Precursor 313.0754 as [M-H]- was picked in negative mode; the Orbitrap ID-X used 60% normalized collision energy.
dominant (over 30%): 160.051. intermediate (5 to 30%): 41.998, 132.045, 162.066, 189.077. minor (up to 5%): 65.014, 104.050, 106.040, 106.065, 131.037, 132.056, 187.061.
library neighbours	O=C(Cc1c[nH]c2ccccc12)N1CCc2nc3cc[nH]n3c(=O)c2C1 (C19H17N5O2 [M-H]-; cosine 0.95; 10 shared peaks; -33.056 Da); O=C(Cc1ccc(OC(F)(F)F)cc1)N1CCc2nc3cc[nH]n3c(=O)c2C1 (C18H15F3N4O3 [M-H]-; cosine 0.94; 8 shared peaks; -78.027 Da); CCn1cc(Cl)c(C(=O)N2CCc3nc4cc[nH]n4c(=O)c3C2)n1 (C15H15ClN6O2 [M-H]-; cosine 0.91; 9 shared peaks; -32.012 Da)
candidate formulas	C14H16ClFN2O3 (-2.1 ppm), C15H14N4O2S (-3.4 ppm), C9H19ClN4O4S (+3.6 ppm), C15H20ClO3P (-3.8 ppm); 31 CHNOPSFCl formulas within 5 ppm
formula	C15H14N4O2S
rdbe	11
groups	amide, thiophene, pyrazole, pyrimidine
smiles	O=C(Cc1cccs1)N1CCc2nc3cc[nH]n3c(=O)c2C1
